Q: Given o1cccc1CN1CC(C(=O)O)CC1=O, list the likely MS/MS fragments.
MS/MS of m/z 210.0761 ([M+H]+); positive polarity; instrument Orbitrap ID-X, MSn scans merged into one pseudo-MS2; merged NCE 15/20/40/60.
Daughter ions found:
mz,intensity,formula
142.0499,100,C6H8NO3+
81.0332,47,C5H5O+
68.0493,46,C4H6N+
42.0338,41,C2H4N+
53.0384,27,C4H5+
113.0232,20,C5H5O3+
96.0443,19,C5H6NO+
85.0283,17,C4H5O2+
